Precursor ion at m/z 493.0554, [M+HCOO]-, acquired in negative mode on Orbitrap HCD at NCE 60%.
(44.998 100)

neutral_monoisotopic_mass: 448.0569
Provide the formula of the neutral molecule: C19H21BrN4O2S
Precursor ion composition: C20H22BrN4O4S-
DBE: 11
What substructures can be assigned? ester, tertiary amine, benzene ring, piperidine, thiazole, aryl bromide
Structural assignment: CCOC(=O)C1CCCN(Cc2cn3c(-c4ccc(Br)cc4)nnc3s2)C1
